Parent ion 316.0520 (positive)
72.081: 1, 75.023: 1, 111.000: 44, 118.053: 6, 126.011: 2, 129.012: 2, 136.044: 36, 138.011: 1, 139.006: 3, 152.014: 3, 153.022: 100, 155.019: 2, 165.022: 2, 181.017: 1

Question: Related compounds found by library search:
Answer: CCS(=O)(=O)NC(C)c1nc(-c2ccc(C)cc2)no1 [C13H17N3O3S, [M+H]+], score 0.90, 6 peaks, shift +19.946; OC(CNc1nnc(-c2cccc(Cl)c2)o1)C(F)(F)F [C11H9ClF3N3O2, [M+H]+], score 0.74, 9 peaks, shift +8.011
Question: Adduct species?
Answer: [M+H]+
Question: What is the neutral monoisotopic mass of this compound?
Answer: 315.0444
Question: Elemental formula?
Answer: C12H14ClN3O3S
Question: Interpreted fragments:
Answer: 153.022 C7H6ClN2+; 136.044 C4H10NO2S+; 111.000 C6H4Cl+
Question: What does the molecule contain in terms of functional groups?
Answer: sulfonamide, benzene ring, aryl chloride
Question: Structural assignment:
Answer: CCS(=O)(=O)NC(C)c1nc(-c2cccc(Cl)c2)no1
Question: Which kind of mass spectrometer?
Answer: Bruker timsTOF Pro 2
Question: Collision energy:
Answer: 40 eV
Question: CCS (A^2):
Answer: 168.3
